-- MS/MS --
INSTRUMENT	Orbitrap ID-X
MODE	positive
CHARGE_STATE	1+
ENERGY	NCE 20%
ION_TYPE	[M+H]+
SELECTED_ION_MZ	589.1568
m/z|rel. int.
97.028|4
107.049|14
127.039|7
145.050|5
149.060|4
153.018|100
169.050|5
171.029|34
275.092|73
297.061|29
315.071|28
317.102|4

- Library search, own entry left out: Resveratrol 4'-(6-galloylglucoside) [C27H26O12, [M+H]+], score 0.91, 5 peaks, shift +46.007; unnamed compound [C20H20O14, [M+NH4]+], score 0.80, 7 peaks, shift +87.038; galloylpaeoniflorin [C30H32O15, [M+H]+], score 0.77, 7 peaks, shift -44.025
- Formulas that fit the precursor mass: C30H34ClO6PS (-1.2 ppm), C30H31ClFO7P (+2.6 ppm), C28H28O14 (+2.8 ppm); 436 CHNOPSFCl formulas within 5 ppm
- Molecular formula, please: C28H28O14
- Key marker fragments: 107.049 = hydroxybenzyl
- What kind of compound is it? Flavonoids / Flavonoid glycosides
- Which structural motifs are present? ester; ketone; phenol; alcohol; glycoside; benzene ring
- Putative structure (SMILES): OC1C(Oc2cc(O)c(C(=O)CCc3ccc(O)cc3)c(O)c2)OC(COC(=O)c2cc(O)c(O)c(O)c2)C(O)C1O
